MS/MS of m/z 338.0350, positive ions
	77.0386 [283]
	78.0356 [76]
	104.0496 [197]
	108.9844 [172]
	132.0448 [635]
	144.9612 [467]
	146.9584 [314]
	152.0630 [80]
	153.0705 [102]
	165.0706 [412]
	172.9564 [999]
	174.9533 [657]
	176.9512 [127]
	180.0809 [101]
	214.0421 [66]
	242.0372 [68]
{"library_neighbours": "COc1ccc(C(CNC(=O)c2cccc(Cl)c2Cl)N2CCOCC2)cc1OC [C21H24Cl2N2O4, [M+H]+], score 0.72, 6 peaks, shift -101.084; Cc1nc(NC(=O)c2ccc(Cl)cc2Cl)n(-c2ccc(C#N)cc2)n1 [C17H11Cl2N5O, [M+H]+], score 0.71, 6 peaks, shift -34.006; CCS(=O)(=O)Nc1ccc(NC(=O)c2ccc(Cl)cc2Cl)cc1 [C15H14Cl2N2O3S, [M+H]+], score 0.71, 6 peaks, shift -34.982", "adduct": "[M+H]+", "formula": "C16H13Cl2NO3", "fragments": "242.0372 C14H9ClNO+; 214.0421 C13H9ClN+; 172.9564 C7H3Cl2O+; 144.9612 C6H3Cl2+; 132.0448 C8H6NO+; 108.9844 C6H2Cl+; 104.0496 C7H6N+; 77.0386 C6H5+", "diagnostic_ions": "77.0386 = phenyl", "groups": "ester, amide, methoxy, benzene ring, aryl chloride", "smiles": "COC(=O)Cc1cccc(NC(=O)c2c(Cl)cccc2Cl)c1", "instrument": "Bruker timsTOF Pro 2", "collision_energy": "60 eV", "ccs": "171.2"}
